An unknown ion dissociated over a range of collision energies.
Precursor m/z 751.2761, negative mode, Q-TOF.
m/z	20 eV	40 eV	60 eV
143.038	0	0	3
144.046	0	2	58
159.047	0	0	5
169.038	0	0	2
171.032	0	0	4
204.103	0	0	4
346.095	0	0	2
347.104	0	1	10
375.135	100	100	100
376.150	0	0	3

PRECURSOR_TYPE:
[2M-H]-
Which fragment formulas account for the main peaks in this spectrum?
375.135 C22H19N2O4-, 144.046 C9H6NO-
What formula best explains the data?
C22H20N2O4
Structural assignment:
CCOc1cccc2cc(C(C)NC(=O)c3c[nH]c(=O)c4ccccc34)oc12
